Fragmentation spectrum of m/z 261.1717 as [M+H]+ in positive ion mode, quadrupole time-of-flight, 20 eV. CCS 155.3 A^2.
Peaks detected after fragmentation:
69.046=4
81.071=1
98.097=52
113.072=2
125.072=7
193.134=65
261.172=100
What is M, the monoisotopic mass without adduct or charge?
260.1637
Proposed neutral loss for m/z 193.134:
C3H4N2
What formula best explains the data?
C14H20N4O
Sum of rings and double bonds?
7
SMILES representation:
C1(n2ccnc2)CN(C(=O)CCCC#N)CCC1C
